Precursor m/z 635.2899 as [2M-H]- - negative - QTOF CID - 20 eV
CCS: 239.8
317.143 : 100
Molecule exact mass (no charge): 318.1492. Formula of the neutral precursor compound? C16H19FN4O2. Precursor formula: C32H37F2N8O4-.
